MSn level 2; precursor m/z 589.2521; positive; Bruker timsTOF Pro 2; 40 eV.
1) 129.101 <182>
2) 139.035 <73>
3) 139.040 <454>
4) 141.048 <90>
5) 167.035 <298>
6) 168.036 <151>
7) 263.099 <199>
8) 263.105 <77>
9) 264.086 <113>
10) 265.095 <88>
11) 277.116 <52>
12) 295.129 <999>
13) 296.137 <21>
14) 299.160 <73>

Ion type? [2M+H]+
From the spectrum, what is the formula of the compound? C14H18N2O5
Main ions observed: 295.129 C14H19N2O5+; 264.086 C13H14NO5+; 139.040 C7H7O3+; 129.101 C6H13N2O+
Give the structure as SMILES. COC(=O)Cc1occc1C(=O)NC1CCC(=O)N(C)C1
